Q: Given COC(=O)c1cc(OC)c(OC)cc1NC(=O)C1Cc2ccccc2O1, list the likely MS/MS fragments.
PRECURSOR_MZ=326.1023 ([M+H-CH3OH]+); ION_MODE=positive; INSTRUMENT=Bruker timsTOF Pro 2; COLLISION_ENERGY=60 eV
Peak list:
strong (>30%): 77.039 [C6H5+] 91.055 [C7H7+] 103.055 [C8H7+]
medium (5-30%): 89.039 [C7H5+] 101.039 [C8H5+] 110.037 120.009 125.061 134.024 135.032 149.048 [C8H7NO2+] 150.056 [C8H8NO2+] 152.071 [C8H10NO2+] 206.055 208.075 218.060 [C15H8NO+] 236.070 [C15H10NO2+] 264.066 [C16H10NO3+]
CCS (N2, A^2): 176.2
